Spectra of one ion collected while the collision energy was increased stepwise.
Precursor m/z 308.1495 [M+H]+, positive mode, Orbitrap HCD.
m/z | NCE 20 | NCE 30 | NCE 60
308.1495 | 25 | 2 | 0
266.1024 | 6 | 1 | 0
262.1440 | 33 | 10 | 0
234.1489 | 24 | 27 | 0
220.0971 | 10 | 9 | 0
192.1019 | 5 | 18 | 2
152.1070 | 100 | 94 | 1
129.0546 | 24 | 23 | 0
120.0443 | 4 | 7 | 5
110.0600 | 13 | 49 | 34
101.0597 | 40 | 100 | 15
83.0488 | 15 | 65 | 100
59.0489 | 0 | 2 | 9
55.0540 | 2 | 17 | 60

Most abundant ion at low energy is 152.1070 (C9H14NO+); at high energy it is 83.0488 (C5H7O+).
Q: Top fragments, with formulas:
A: 262.1440 C15H20NO3+, 234.1489 C14H20NO2+, 192.1019 C11H14NO2+, 152.1070 C9H14NO+, 129.0546 C6H9O3+, 110.0600 C6H8NO+, 101.0597 C5H9O2+, 83.0488 C5H7O+
Q: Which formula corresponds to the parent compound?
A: C16H21NO5
Q: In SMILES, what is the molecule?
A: CCCOc1ccccc1NC(=O)C1CC(C)C(C(=O)O)O1
